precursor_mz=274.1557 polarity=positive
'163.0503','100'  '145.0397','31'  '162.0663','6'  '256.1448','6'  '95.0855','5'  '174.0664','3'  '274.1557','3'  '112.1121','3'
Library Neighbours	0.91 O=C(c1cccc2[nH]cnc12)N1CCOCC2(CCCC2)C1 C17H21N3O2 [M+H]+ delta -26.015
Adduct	[M+H]+
Formula	C15H19N3O2
Smiles	O=C(NCC(O)C1CCCC1)c1cc2cccnc2[nH]1
Instrument	Orbitrap ID-X
Collision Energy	NCE 30
